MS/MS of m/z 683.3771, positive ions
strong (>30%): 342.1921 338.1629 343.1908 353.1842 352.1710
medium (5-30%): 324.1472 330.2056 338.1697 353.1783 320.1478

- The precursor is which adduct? [2M+H]+
- So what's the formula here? C18H23N5O2
- Peak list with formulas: 342.1921 C18H24N5O2+, 324.1472 C17H18N5O2+
- Output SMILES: Cc1ccccc1CC(=O)N1Cc2nnc(C)n2CC1C(=O)N(C)C
- Instrument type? Bruker timsTOF Pro 2
- Which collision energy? 40 eV
- Collision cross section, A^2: 252.7
